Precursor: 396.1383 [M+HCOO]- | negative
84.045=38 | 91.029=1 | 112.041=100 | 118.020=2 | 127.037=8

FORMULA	C17H19F2N3O3
FRAGMENTS	127.037 C7H5F2-; 112.041 C5H6NO2-; 84.045 C4H6NO-
RDBE	9
SMILES	CNC(=O)C1CC(=O)N(C2CN(C(=O)Cc3cc(F)ccc3F)C2)C1
INSTRUMENT	Bruker timsTOF Pro 2
COLLISION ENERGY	60 eV
CCS	190.9
